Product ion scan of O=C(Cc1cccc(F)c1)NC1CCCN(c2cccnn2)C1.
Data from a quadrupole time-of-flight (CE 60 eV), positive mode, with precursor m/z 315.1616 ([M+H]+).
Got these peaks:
- STRONG: 109.046 [C7H6F+],134.072,108.057,162.104,120.056
- MEDIUM: 107.061,81.045 [C4H5N2+],96.057,83.030,133.065,94.053,80.050
CCS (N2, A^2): 168.4
